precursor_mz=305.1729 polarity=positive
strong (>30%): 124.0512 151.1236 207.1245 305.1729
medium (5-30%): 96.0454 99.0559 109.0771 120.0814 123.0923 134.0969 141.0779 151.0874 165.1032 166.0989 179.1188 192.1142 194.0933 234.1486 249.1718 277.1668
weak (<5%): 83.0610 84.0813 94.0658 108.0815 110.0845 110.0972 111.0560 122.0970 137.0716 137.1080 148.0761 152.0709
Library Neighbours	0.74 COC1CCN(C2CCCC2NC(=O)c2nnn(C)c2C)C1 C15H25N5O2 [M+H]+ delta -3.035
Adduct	[M+H]+
Formula	C14H20N6O2
Fragments	207.1245 C10H15N4O+, 194.0933 C9H12N3O2+, 166.0989 C8H12N3O+, 165.1032 C9H13N2O+, 141.0779 C5H9N4O+, 124.0512 C5H6N3O+, 123.0923 C7H11N2+, 96.0454 C5H6NO+
Name	1,5-dimethyl-N-[(1S,2R)-2-[(1-methyl-1H-pyrazol-4-yl)oxy]cyclopentyl]-1H-1,2,3-triazole-4-carboxamide
Smiles	Cc1c(C(=O)NC2CCCC2Oc2cnn(C)c2)nnn1C
Instrument	Bruker timsTOF Pro 2
Collision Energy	stepped 20/40/60 eV
Ccs	169.4
